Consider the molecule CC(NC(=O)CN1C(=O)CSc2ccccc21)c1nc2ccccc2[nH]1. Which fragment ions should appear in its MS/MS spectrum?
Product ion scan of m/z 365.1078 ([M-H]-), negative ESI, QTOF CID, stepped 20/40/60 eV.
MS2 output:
117.046 24 C7H5N2-; 134.007 8 C7H4NS-; 143.062 32 C9H7N2-; 160.088 100 C9H10N3-; 186.067 9 C10H8N3O-; 365.108 71 C19H17N4O2S-
Collision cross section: 184.5
